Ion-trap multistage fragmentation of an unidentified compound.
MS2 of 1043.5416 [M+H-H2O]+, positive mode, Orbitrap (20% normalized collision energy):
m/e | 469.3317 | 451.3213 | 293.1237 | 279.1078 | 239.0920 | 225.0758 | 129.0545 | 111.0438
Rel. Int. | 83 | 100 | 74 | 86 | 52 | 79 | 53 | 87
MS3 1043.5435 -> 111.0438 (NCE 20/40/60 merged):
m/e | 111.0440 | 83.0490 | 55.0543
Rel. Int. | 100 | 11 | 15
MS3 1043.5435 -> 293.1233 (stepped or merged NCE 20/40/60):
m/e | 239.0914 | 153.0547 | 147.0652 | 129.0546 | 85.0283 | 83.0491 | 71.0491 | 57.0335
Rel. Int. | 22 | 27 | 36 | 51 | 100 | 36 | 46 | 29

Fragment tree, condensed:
C52H83O21+ -(C46H76O19)-> C6H7O2+
C52H83O21+ -(C40H62O13)-> C12H21O8+
1. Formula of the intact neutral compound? C52H84O22
2. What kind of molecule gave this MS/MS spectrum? Prenol lipids / Triterpenoids
3. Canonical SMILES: CC1OC(OC2C(O)COC(OC3C(C)OC(OC4C(OC(=O)C56CCC(C)(C)CC5C5=CCC7C8(C)CC(O)C(O)C(C)(CO)C8C(O)CC7(C)C5(C)CC6)OCC(O)C4O)C(O)C3O)C2O)C(O)C(O)C1O
